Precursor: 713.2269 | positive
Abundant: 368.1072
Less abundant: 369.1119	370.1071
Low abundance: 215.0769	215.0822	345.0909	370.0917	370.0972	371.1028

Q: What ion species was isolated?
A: [2M+Na]+
Q: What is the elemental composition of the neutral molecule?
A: C14H23N3O3S2
Q: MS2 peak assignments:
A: 368.1072 C14H23N3NaO3S2+
Q: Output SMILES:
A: Cc1ccc(CNC(=O)N2CCC(N(C)S(C)(=O)=O)CC2)s1
Q: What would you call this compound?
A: 4-(N-methylmethanesulfonamido)-N-[(5-methylthiophen-2-yl)methyl]piperidine-1-carboxamide
Q: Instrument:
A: Bruker timsTOF Pro 2
Q: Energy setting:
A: 40 eV
Q: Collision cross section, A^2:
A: 242.6
